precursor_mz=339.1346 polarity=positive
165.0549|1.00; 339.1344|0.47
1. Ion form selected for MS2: [M+H]+
2. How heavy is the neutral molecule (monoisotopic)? 338.1267
3. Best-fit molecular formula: C19H18N2O4
4. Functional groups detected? amide, methoxy, benzene ring
5. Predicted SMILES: COc1cccc(C(=O)Nc2cccc(-c3ncc(C)o3)c2)c1OC
6. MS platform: Bruker timsTOF Pro 2
7. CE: 20 eV
8. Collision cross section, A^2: 186.8
